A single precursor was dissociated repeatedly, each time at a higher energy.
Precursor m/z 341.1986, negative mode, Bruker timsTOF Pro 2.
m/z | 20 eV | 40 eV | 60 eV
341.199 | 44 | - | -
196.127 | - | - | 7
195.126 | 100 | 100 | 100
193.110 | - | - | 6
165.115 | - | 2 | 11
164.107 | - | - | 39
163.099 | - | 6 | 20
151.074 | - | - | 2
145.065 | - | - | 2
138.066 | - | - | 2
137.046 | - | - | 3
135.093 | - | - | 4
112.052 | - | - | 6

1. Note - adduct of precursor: [M-H]-
2. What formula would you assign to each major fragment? 195.126 C9H15N4O-; 165.115 C8H13N4-; 164.107 C10H14NO-; 163.099 C8H11N4-
3. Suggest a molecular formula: C19H26N4O2
4. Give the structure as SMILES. COCc1n[nH]c(C2CCCCN2C(=O)Cc2c(C)cccc2C)n1
